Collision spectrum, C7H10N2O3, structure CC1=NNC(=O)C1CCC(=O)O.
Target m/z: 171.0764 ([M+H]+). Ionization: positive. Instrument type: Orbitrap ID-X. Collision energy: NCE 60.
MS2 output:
111.0557 100 C5H7N2O+
57.0449 20 C2H5N2+
54.0465 13 C4H6+
42.0340 12 C2H4N+
68.0496 9 C4H6N+
56.0496 7 C3H6N+
83.0606 4 C4H7N2+
82.0416 4 C5H6O+
55.0180 3 C3H3O+
84.0447 2 C4H6NO+
